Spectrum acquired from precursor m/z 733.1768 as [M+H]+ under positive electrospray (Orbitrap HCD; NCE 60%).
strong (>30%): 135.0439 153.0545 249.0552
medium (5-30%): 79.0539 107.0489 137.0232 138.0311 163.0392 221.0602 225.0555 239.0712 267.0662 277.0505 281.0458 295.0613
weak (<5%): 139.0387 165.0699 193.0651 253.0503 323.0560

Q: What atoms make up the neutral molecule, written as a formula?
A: C37H32O16
Q: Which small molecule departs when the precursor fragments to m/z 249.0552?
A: C21H24O13
Q: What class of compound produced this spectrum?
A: 2-arylbenzofuran flavonoids
Q: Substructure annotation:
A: carboxylic acid; ester; phenol; methoxy; benzene ring
Q: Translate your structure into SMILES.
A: C(=O)(O)C(Cc1ccc(O)c(O)c1)OC(=O)C1c2c(C=CC(=O)OC(Cc3ccc(O)c(O)c3)C(=O)OC)ccc(O)c2OC1c1ccc(O)c(O)c1
Q: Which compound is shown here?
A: 9'-Methyl lithospermate B
